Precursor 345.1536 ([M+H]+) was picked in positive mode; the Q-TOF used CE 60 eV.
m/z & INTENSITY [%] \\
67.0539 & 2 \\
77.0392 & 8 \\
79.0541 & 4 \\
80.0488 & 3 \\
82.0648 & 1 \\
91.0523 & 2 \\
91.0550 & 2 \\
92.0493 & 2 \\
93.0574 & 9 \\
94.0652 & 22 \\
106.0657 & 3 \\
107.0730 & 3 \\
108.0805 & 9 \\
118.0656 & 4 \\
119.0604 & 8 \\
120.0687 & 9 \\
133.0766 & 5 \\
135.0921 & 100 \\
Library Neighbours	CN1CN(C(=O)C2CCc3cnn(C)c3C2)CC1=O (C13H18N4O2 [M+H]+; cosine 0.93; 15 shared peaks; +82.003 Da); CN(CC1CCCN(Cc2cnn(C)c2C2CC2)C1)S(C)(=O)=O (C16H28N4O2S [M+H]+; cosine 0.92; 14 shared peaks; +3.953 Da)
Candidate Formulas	C15H19F3N4O2 (+0.9 ppm), C14H26F2O5S (-1.7 ppm), C11H15F3N10 (+8.7 ppm); 64 CHNOPSFCl formulas within 10 ppm
Formula	C15H19F3N4O2
Fragments	135.0921 C8H11N2+, 120.0687 C7H8N2+, 119.0604 C7H7N2+, 118.0656 C8H8N+, 108.0805 C7H10N+, 106.0657 C7H8N+, 94.0652 C6H8N+
Smiles	Cn1ncc2c1CCCC2NC(=O)C1CC(=O)N(CC(F)(F)F)C1
Name	N-(1-methyl-4,5,6,7-tetrahydro-1H-indazol-4-yl)-5-oxo-1-(2,2,2-trifluoroethyl)pyrrolidine-3-carboxamide
